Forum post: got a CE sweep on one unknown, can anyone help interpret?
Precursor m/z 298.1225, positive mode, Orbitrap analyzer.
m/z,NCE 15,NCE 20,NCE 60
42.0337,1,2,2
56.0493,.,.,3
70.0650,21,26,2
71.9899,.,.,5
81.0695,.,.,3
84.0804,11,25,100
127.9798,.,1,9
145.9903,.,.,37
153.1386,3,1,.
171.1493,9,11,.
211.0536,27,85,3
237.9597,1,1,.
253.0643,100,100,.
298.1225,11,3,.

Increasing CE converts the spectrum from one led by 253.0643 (C11H13N2O3S+) to one led by 84.0804 (C5H10N+).
{"adduct": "[M+H]+", "fragments": "253.0643 C11H13N2O3S+; 211.0536 C9H11N2O2S+; 171.1493 C9H19N2O+; 84.0804 C5H10N+; 70.0650 C4H8N+", "formula": "C13H19N3O3S", "smiles": "CCNC(=O)CC1CCCCN1C(=O)c1csc(=O)[nH]1"}
